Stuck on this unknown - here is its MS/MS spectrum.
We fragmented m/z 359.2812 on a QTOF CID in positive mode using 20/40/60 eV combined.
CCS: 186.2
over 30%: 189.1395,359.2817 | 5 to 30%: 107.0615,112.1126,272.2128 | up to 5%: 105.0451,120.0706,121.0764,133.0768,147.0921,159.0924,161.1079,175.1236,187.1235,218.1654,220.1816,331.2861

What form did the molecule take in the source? [M+H]+
What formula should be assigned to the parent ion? C21H35N4O+
Molecular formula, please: C21H34N4O
Which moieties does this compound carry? lactam; tertiary amine; aniline nitrogen; pyridine; piperidine
Enter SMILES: N1(c2ccncc2)CCC(CCN(C)C2CCCN(C(C)C)C2=O)CC1
